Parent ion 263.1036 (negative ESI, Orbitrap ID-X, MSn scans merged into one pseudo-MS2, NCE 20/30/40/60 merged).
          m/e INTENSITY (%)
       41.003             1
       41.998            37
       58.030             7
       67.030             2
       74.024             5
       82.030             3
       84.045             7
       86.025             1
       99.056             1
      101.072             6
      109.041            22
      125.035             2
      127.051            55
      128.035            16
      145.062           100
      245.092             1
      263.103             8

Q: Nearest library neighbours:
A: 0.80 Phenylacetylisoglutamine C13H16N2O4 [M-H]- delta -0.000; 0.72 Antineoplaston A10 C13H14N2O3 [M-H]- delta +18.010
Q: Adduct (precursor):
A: [M-H]-
Q: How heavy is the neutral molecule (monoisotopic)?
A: 264.1110
Q: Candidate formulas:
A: C11H18F2N2OS (+0.3 ppm), C13H16N2O4 (-0.5 ppm), C7H17N6O3P (+3.4 ppm); 8 CHNOPSFCl formulas within 5 ppm
Q: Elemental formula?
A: C13H16N2O4
Q: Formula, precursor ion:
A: C13H15N2O4-
Q: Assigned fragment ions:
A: 145.062 C5H9N2O3-, 127.051 C5H7N2O2-, 41.998 CNO-
Q: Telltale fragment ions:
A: 74.024 = glycinate; 41.998 = cyanate
Q: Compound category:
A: Organic acids and derivatives > Carboxylic acids and derivatives > Amino acids, peptides, and analogues
Q: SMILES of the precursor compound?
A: NC(=O)CCC(NC(=O)Cc1ccccc1)C(=O)O
Q: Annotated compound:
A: Phenylacetylglutamine
